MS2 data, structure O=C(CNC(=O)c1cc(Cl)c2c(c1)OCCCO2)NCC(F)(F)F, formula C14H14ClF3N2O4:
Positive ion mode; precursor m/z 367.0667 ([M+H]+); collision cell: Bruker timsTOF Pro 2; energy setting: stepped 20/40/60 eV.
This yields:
mass/charge: 91.0548 99.0000 127.0314 140.9742 142.9896 154.9901 170.9851 182.9848 211.0164 268.0378
Relative intensity: 3 5 3 3 2 7 10 12 100 9
label: - - - [C6H2ClO2+] [C6H4ClO2+] - - [C8H4ClO3+] - [C12H11ClNO4+]
